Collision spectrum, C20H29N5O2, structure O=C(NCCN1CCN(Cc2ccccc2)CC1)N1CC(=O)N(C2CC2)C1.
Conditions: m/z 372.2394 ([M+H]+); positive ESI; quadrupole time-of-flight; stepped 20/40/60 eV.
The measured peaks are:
| m/z | rel. int. | ion |
|---|---|---|
| 84.068 | 3 | C4H8N2+ |
| 91.054 | 41 | C7H7+ |
| 99.055 | 91 | C4H7N2O+ |
| 127.050 | 3 | C5H7N2O2+ |
| 154.098 | 6 | C7H12N3O+ |
| 177.139 | 4 | C11H17N2+ |
| 196.109 | 36 | C9H14N3O2+ |
| 246.160 | 35 | C14H20N3O+ |
| 372.239 | 100 | C20H30N5O2+ |
